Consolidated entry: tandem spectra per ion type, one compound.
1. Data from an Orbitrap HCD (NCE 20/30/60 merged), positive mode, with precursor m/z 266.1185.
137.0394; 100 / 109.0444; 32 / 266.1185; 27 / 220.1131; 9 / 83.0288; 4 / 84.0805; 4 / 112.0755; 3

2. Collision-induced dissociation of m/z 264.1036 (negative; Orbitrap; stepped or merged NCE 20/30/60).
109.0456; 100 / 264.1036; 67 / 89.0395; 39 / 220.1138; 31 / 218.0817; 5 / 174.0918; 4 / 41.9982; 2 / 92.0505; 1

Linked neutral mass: 265.1112 from 266.1185 as [M+H]+, 265.1109 from 264.1036 as [M-H]-
Candidate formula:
C14H16FNO3
Fragment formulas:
from the [M-H]- precursor, 220.1138 C13H15FNO-, 218.0817 C12H12NO3-, 174.0918 C11H12NO-, 109.0456 C7H6F-, 89.0395 C7H5-
Elucidated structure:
Cc1ccc(C(=O)N2CCC(C)(C(=O)O)C2)c(F)c1
